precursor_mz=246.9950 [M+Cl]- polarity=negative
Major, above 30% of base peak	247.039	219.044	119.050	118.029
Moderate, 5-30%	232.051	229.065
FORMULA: C8H8N2O3S
RDBE: 6
INSTRUMENT: Orbitrap ID-X
COLLISION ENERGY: 45% (normalized)
